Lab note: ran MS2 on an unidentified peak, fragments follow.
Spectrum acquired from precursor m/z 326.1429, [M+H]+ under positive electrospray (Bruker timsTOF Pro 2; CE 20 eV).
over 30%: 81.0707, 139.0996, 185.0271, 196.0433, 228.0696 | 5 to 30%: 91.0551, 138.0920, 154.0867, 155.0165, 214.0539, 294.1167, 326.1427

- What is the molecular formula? C16H23NO4S
- Annotation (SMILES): COCc1ccccc1S(=O)(=O)N1CCOCC2(CCC2)C1
